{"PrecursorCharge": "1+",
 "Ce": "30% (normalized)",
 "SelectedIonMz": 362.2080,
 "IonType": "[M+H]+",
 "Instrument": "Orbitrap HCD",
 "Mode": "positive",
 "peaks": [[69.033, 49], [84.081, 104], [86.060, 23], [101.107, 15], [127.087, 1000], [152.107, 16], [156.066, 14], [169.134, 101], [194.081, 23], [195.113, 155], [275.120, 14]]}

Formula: C19H27N3O4
Smiles: CCOc1cc(NC(=O)N2CCC(NC(=O)C3CC3)CC2)ccc1OC
